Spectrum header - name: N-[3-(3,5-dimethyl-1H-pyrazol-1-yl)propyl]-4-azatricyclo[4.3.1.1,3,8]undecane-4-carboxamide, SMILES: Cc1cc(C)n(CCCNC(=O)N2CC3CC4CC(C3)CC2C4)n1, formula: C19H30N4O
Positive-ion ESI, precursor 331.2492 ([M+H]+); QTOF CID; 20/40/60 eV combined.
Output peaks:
MZ	Abundance	label
67.0546	2
77.0387	3
79.0545	6	C6H7+
81.0700	2	C6H9+
91.0546	3
93.0701	9	C7H9+
97.0761	4	C5H9N2+
107.0859	6	C8H11+
109.0764	10	C6H9N2+
135.1171	22	C10H15+
137.1077	29	C8H13N2+
150.1280	6	C10H16N+
152.1438	47	C10H18N+
178.1230	13	C11H16NO+
180.1136	100	C9H14N3O+
235.1811	16	C14H23N2O+
331.2500	56	C19H31N4O+
Ion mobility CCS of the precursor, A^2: 186.1
